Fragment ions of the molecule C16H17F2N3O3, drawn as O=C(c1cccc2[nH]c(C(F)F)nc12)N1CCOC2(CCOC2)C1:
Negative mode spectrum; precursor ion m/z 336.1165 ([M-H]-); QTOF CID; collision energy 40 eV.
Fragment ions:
|m/z|I|ion|
|-----|-----|-----|
|147.036|0.40|C8H4FN2-|
|148.044|0.14|C8H5FN2-|
|166.035|0.12|C8H4F2N2-|
|167.043|0.57|C8H5F2N2-|
|211.032|0.69||
|236.064|0.08|C11H8F2N3O-|
|316.110|0.13|C16H15FN3O3-|
|336.117|1.00|C16H16F2N3O3-|
Collision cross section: 171.6
